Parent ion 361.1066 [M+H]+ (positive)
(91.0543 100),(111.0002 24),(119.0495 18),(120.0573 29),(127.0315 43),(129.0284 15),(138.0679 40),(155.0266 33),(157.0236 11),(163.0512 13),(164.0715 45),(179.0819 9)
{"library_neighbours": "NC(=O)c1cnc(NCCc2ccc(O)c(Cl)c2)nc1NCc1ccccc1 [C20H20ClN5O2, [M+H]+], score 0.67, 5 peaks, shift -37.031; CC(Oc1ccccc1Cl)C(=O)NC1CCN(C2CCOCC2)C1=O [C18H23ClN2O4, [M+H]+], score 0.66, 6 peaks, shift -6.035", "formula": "C17H17ClN4O3", "precursor_ion": "C17H18ClN4O3+", "smiles": "c1c(-c2nnn(CCOc3ccc(Cl)cc3)n2)ccc(OC)c1OC", "instrument": "Bruker timsTOF Pro 2", "collision_energy": "40 eV", "ccs": "185.6"}
